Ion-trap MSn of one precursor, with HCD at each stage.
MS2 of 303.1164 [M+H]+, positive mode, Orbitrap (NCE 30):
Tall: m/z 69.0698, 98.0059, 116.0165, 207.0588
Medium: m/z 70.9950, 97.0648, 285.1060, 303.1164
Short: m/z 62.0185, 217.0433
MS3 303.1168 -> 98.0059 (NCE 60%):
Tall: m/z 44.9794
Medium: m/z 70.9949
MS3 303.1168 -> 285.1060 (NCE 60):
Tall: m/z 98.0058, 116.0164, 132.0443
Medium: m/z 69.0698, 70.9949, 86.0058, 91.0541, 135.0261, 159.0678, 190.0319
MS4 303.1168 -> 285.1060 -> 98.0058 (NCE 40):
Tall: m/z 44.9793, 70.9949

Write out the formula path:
C16H19N2O2S+ -(C12H15NO2)-> C4H4NS+
C16H19N2O2S+ -(H2O)-> C16H17N2OS+ -(C12H13NO)-> C4H4NS+
1. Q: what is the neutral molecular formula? C16H18N2O2S
2. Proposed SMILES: O=C(Nc1cccc(OCc2cscn2)c1)C1CCCC1
